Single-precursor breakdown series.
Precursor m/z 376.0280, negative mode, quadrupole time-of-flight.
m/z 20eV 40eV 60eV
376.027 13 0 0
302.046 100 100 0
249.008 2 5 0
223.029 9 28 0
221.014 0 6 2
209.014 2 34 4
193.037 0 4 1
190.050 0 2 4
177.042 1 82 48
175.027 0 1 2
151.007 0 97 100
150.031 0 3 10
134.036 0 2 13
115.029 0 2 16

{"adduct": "[M-H]-", "fragments": "223.029 C8H7N4O2S-, 209.014 C7H5N4O2S-, 177.042 C7H5N4O2-", "formula": "C15H12ClN5O3S", "smiles": "Cc1nc2c(=O)[nH]c(SCC(=O)Nc3cccc(Cl)c3)nc2nc1O"}
